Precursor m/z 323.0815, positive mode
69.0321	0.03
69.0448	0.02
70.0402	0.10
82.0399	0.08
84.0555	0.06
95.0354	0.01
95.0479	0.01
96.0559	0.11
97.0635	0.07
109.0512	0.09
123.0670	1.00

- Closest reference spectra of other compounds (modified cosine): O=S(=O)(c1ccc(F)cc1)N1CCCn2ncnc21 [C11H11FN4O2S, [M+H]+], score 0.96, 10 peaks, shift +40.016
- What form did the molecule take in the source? [M+H]+
- Molecular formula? C13H14N4O4S
- Which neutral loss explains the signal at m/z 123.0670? C8H8O4S
- Report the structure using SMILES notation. COC(=O)c1ccc(S(=O)(=O)N2CCCn3ncnc32)cc1
- Instrument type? Bruker timsTOF Pro 2
- CE: 60 eV
- Collision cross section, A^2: 171.0
